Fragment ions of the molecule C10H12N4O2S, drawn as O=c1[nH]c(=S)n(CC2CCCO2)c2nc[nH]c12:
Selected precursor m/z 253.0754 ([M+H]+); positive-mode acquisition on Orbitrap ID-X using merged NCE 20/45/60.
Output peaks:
(253.0754 100) C10H13N4O2S+
(169.0181 36) C5H5N4OS+
(170.0022 28)
(151.9914 20) C5H2N3OS+
(67.0541 19) C5H7+
(55.0542 13) C4H7+
(43.0178 13) C2H3O+
(85.0647 10) C5H9O+
(57.0698 7) C4H9+
(140.0455 5)
(148.0507 3)
(41.0386 3) C3H5+
(110.0349 3)
(176.0824 2)
